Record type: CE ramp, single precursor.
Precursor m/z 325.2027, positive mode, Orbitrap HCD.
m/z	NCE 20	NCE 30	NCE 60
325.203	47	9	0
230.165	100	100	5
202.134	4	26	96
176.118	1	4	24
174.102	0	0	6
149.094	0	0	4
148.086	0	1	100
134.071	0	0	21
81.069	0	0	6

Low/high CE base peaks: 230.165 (C14H20N3+) / 148.086 (C8H10N3+).
Adduct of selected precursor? [M+H]+
Which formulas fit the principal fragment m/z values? 230.165 C14H20N3+; 202.134 C12H16N3+; 176.118 C10H14N3+; 148.086 C8H10N3+; 134.071 C7H8N3+
Formula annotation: C19H24N4O
Proposed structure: c1cc(OCC2CCCN(c3cc(C4CCC4)ncn3)C2)ccn1
